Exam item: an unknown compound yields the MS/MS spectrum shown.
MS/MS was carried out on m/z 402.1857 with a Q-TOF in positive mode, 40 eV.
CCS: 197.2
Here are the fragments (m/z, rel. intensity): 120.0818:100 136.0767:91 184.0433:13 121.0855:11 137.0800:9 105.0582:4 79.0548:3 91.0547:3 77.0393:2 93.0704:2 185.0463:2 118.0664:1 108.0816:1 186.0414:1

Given [M+H]+, one obtains M = 402.1857 - 1.0073 = 401.1784 Da.
Elemental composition C21H27N3O3S (+2.8 ppm, RDBE 10), picked from 98 formulas within 10 ppm.
Product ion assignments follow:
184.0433 C8H10NO2S+, loss of C13H18N2O
136.0767 C8H10NO+, loss of C13H18N2O2S
120.0818 C8H10N+, loss of C13H18N2O3S
105.0582 C7H7N+, loss of C14H21N2O3S
79.0548 C6H7+, loss of C15H21N3O3S
Matched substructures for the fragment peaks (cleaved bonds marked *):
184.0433 *S(=O)(=O)c1ccc(N(C)C)cc1
136.0767 *N(*)C(=O)Cc1ccccc1
120.0818 *c1ccc(N(C)C)cc1
79.0548 *c1ccccc1
With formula C21H27N3O3S, the structure that explains the spectrum is C1CN(C(=O)Cc2ccccc2)CC1CNS(=O)(=O)c1ccc(N(C)C)cc1.
Note: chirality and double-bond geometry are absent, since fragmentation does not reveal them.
